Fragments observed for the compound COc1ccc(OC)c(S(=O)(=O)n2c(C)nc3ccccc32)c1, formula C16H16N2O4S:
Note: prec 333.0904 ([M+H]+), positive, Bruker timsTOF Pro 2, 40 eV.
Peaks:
77.039;100,
79.055;25,
81.070;9,
92.026;36,
94.042;26,
105.034;7,
107.049;75,
109.065;56,
125.060;22,
135.053;10,
137.060;7,
153.055;7
